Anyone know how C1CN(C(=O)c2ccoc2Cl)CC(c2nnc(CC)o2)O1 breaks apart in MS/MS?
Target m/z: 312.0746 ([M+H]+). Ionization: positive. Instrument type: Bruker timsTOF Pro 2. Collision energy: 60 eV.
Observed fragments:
128.974	100	C5H2ClO2+
86.964	50
72.985	31	C3H2Cl+
100.980	9	C4H2ClO+
